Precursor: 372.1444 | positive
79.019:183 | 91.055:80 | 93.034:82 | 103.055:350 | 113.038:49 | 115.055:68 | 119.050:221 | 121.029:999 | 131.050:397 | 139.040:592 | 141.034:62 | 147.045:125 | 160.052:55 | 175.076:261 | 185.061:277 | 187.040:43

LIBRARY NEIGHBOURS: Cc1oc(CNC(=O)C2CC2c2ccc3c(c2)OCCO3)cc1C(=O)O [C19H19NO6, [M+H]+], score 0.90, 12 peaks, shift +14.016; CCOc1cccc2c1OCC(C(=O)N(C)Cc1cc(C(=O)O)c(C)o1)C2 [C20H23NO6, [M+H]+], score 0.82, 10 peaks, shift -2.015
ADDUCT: [M+H]+
NEUTRAL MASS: 371.1369
CANDIDATE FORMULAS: C20H21NO6 (+0.6 ppm), C18H23F2NO3S (+1.2 ppm), C8H21F4N7O3S (+2.3 ppm), C24H21NOS (+7.4 ppm); 80 CHNOPSFCl formulas within 10 ppm
FORMULA: C20H21NO6
DIAGNOSTIC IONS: 91.055 = benzyl/tropylium
SMILES: Cc1oc(CN(C)C(=O)C2CC2c2ccc3c(c2)OCCO3)cc1C(=O)O
INSTRUMENT: Bruker timsTOF Pro 2
COLLISION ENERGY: 60 eV
CCS: 187.6
